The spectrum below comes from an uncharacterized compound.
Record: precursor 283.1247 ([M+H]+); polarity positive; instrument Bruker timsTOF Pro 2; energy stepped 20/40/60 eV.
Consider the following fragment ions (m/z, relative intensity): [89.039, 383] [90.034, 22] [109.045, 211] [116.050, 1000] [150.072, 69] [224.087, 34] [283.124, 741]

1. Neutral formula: C17H15FN2O
2. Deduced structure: CN(Cc1cccc(C#N)c1)C(=O)Cc1ccccc1F
